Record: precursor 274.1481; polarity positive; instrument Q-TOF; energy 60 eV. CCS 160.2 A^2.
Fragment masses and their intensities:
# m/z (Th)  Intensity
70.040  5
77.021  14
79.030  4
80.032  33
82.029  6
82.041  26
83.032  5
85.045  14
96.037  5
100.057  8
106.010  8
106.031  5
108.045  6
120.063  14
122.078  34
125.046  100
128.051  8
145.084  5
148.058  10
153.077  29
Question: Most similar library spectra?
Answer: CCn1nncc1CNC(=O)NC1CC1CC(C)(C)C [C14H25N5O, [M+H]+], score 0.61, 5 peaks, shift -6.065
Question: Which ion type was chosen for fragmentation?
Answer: [M+H]+
Question: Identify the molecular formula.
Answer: C11H17F2N5O
Question: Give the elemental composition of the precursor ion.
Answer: C11H18F2N5O+
Question: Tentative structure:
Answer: CCn1nncc1CNC(=O)N1CCCC1C(F)F
